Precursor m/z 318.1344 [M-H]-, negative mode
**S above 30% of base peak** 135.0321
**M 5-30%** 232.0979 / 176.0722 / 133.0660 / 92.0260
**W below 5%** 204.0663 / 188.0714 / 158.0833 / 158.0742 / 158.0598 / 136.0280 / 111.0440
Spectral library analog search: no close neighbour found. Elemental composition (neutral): C17H21NO5. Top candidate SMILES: C1COCCC1(CC(=O)O)NC(=O)c1ccc(OCC=C)cc1. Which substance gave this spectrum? 2-{4-[4-(prop-2-en-1-yloxy)benzamido]oxan-4-yl}acetic acid. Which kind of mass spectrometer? Bruker timsTOF Pro 2. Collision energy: 40 eV. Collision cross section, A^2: 188.9.
